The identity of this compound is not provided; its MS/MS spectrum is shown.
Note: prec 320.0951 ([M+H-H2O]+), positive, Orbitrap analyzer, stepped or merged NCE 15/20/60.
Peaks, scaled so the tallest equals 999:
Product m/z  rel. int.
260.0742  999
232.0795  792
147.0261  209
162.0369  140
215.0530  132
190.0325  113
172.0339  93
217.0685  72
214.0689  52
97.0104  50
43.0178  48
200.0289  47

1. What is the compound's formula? C16H19NO5S
2. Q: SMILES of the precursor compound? CC(=O)OC(C)(C)C(=O)NCC(O)(c1ccco1)c1cccs1
